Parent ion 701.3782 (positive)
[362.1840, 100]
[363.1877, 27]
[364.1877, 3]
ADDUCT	[2M+Na]+
FORMULA	C20H25N3O2
FRAGMENTS	362.1840 C20H25N3NaO2+
INSTRUMENT	Bruker timsTOF Pro 2
COLLISION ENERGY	20 eV
CCS	284.5
